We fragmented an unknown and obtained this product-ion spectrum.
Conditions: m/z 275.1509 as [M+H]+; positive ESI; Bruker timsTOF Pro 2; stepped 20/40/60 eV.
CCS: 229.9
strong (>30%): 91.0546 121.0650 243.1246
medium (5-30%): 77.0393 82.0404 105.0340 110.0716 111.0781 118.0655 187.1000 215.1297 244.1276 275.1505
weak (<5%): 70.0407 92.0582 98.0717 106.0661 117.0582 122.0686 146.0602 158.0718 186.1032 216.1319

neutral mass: 274.1430
precursor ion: C14H19N4O2+
fragments: 243.1246 C13H15N4O+, 215.1297 C12H15N4+, 121.0650 C8H9O+, 118.0655 C8H8N+, 110.0716 C5H8N3+, 105.0340 C7H5O+, 91.0546 C7H7+, 77.0393 C6H5+
neutral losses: CH4O (methanol) to 243.1246
diagnostic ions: 91.0546 = benzyl/tropylium; 77.0393 = phenyl
formula: C14H18N4O2
rdbe: 8
groups: amide, methoxy, benzene ring
smiles: CCn1cnnc1CNC(=O)C(OC)c1ccccc1
